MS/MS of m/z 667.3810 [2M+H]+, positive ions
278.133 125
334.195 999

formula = C18H27N3OS
smiles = CN1C2CCC1CN(C(=O)c1ccnc(SC(C)(C)C)c1)CC2
instrument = Bruker timsTOF Pro 2
collision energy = 40 eV
ccs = 259.4
